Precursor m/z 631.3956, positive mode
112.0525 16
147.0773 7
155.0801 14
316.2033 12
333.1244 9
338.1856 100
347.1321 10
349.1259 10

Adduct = [2M+H]+
Formula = C18H25N3O2
Smiles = CC(C)(Cc1cccc(OC)c1)NC(=O)c1cnn(C(C)C)c1
Instrument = Bruker timsTOF Pro 2
Collision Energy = 20/40/60 eV combined
Ccs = 246.6
